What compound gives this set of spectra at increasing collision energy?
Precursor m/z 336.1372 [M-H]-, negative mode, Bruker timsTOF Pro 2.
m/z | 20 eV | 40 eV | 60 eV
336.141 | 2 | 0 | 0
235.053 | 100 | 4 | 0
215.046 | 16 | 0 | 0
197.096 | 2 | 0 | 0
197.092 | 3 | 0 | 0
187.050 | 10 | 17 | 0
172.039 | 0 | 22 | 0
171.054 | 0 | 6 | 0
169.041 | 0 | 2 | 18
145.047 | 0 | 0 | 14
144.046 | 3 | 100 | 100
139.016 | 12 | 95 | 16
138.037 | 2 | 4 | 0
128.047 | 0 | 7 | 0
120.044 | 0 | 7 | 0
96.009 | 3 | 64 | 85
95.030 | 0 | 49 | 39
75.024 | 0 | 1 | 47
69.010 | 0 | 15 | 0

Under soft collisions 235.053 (C11H8FN2O3-) leads; under hard collisions 144.046 (C9H6NO-) leads.
fragments: 235.053 C11H8FN2O3-; 215.046 C11H7N2O3-; 187.050 C10H7N2O2-; 172.039 C10H6NO2-; 169.041 C10H5N2O-; 144.046 C9H6NO-; 96.009 C4H2NO2-; 95.030 C6H4F-
formula: C16H20FN3O4
smiles: CCOC1CN(C(=O)C(CC(N)=O)NC(=O)c2ccccc2F)C1
